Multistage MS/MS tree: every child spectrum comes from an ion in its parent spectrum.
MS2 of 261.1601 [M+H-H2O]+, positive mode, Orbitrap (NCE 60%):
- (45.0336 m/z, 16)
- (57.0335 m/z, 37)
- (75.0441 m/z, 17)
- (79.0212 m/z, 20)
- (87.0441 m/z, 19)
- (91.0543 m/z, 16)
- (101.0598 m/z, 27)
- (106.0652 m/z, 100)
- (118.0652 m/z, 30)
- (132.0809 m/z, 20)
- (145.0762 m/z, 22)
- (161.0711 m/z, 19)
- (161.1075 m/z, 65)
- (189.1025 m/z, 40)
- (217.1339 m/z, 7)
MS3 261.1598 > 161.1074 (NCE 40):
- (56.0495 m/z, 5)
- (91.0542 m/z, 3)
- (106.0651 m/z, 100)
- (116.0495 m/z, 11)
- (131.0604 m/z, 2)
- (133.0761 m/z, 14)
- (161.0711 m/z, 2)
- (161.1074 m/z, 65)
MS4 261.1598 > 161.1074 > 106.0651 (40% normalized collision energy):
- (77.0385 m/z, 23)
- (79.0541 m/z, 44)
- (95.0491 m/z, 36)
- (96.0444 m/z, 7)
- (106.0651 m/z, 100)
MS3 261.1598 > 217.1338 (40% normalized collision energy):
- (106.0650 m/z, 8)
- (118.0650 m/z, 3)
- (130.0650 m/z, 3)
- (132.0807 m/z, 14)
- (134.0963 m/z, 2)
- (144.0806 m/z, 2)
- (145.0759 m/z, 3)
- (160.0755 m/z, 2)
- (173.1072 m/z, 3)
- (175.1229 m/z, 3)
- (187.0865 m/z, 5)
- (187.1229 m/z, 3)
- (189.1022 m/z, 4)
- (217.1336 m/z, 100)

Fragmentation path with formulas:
C15H21N2O2+ -(C5H8O2)-> C10H13N2+ -(C3H5N)-> C7H8N+
C15H21N2O2+ -(C2H4O)-> C13H17N2O+
Anyone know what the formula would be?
C15H22N2O3
Predicted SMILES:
CCNCc1ccccc1NC(=O)C1OCCOC1C
